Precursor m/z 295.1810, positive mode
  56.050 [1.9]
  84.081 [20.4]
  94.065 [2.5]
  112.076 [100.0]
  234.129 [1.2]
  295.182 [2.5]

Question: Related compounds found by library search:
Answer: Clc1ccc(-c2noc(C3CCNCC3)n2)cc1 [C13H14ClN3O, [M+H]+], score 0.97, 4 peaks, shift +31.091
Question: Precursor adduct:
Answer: [M+H]+
Question: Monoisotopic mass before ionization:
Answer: 294.1732
Question: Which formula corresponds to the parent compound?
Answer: C19H22N2O
Question: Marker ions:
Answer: 84.081 = tetrahydropyridinium (piperidine type)
Question: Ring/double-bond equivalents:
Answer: 10
Question: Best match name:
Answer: N-(2-benzylphenyl)piperidine-4-carboxamide
Question: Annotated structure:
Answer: C1CNCCC1C(=O)Nc1ccccc1Cc1ccccc1
Question: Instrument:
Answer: Orbitrap ID-X
Question: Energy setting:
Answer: NCE 30%
